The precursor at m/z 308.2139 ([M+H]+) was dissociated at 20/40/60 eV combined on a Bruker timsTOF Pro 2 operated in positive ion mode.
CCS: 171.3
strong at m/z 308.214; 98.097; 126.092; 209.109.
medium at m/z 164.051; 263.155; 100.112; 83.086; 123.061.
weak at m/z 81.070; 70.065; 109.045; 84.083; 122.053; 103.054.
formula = C17H26FN3O
name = N-({3-[(dimethylamino)methyl]-4-fluorophenyl}methyl)-2-methylpiperidine-1-carboxamide
smiles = CC1CCCCN1C(=O)NCc1ccc(F)c(CN(C)C)c1
